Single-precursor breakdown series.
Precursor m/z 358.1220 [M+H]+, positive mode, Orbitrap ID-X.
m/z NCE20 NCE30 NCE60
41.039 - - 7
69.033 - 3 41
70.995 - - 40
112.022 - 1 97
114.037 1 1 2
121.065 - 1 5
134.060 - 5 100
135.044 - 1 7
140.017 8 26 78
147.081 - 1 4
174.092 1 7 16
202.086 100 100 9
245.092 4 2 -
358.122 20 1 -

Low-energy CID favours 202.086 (C12H12NO2+), whereas high-energy CID favours 134.060 (C8H8NO+).
- Chemical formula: C18H19N3O3S
- Which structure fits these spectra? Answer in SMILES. COc1ccc(-c2nc(CCNC(=O)c3sc(C)nc3C)co2)cc1
